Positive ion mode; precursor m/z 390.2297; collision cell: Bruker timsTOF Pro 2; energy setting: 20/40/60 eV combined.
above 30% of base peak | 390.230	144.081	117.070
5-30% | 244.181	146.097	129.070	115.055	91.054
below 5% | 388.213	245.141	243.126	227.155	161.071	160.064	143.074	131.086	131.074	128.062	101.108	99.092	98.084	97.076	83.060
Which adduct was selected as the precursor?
[M+H]+
What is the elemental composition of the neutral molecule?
C23H27N5O
Output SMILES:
O=c1[nH]c(CN2CCN(Cc3cccc4c3CCNC4)CC2)nc2ccccc12
